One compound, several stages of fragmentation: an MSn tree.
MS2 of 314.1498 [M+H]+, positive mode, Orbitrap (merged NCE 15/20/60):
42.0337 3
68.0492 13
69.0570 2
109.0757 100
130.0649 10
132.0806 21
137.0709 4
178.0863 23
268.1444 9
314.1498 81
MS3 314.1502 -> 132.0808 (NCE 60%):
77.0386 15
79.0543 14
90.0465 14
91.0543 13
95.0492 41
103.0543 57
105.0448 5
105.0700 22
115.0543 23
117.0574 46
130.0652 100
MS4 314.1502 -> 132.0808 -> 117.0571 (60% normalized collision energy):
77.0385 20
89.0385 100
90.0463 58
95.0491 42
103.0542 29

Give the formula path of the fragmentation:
C17H20N3O3+ -(C8H10N2O3)-> C9H10N+ -(CH3)-> C8H7N+
What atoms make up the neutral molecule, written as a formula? C17H19N3O3
Connectivity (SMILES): Cc1n[nH]c(C)c1CC(=O)N1Cc2ccccc2C(C(=O)O)C1
